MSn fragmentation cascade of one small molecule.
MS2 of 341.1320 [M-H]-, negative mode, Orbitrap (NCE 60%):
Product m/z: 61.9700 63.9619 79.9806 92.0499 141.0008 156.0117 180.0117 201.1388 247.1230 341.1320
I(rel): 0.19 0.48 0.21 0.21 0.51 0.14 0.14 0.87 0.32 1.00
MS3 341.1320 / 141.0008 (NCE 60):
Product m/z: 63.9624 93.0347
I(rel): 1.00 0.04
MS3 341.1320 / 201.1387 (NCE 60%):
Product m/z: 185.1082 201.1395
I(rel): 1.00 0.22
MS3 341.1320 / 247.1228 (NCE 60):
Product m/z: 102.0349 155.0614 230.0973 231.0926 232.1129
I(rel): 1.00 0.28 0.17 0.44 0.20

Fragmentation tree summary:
C19H21N2O2S-, minus C13H16N2 gives C6H5O2S-
C19H21N2O2S-, minus C6H4O2S gives C13H17N2-
Q: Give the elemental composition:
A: C19H22N2O2S
Q: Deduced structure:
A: CC(C)c1cccc(C(C)C)c1NC1=NS(=O)(=O)c2ccccc21
